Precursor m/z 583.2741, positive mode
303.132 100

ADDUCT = [2M+Na]+
FORMULA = C14H20N2O4
FRAGMENTS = 303.132 C14H20N2NaO4+
RDBE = 6
INSTRUMENT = Bruker timsTOF Pro 2
COLLISION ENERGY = 20 eV
CCS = 236.7
